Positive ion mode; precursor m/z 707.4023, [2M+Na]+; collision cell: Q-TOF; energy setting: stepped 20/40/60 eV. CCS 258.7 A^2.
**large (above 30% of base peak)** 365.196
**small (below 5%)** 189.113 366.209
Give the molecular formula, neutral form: C19H26N4O2
What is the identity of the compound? 1-[4-(4-methyl-4H-1,2,4-triazol-3-yl)piperidin-1-yl]-2-[2-(propan-2-yl)phenoxy]ethan-1-one
Best-matching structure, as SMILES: CC(C)c1ccccc1OCC(=O)N1CCC(c2nncn2C)CC1
